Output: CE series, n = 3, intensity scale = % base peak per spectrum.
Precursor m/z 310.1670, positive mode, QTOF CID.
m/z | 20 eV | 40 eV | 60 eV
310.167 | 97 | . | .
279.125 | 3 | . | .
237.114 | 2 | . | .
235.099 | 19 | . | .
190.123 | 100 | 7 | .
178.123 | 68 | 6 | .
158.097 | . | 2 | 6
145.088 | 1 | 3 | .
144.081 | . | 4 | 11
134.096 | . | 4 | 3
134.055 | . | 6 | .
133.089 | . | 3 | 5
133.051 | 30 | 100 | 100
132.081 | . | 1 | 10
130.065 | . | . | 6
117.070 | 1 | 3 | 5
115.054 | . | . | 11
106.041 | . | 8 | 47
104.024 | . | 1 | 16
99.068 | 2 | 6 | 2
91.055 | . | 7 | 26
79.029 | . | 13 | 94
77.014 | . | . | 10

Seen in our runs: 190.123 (C12H16NO+) tops the low-energy scan, 133.051 (C6H5N4+) tops the high-energy scan.
- State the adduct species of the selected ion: [M+H]+
- Major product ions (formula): 235.099 C14H11N4+, 190.123 C12H16NO+, 178.123 C11H16NO+, 144.081 C10H10N+, 133.051 C6H5N4+, 115.054 C9H7+, 106.041 C5H4N3+, 104.024 C5H2N3+
- Anyone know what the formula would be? C17H19N5O
- Translate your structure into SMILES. c1(NCC2OCCN(C)C2c2ccccc2)nccnc1C#N
